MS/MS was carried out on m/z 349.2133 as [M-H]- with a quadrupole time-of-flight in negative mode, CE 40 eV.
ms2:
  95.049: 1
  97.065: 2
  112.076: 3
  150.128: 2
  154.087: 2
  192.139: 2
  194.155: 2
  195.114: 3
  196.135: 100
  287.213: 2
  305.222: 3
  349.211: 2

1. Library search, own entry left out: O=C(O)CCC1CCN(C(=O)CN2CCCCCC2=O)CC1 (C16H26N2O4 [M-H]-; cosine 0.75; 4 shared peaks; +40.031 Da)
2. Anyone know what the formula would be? C19H30N2O4
3. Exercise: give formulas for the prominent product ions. 196.135 C11H18NO2-; 112.076 C6H10NO-
4. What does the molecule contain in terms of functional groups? carboxylic acid; amide; lactam; pyrrolidine
5. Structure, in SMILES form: O=C(O)C1CC(C2CCCCC2)CN1C(=O)CN1CCCCCC1=O
